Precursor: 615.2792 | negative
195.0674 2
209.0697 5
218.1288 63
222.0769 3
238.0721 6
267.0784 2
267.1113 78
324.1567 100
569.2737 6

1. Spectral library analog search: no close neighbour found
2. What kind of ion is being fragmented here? [M+HCOO]-
3. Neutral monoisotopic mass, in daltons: 570.2815
4. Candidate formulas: C29H34N10O3 (-0.9 ppm), C24H42F4N6OS2 (+2.2 ppm), C30H47ClO6S (+4.9 ppm); 192 CHNOPSFCl formulas within 5 ppm
5. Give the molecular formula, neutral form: C29H34N10O3
6. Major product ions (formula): 569.2737 C29H33N10O3-; 267.1113 C12H11N8-
7. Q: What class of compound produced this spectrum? N-phenylureas
8. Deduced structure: CCn1nnc2c(N3CCOCC3)nc(-c3ccc(NC(=O)Nc4ccc(C(=O)N5CCN(C)CC5)cc4)cc3)nc21
9. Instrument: Orbitrap ID-X
10. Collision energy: NCE 15/20/60 merged
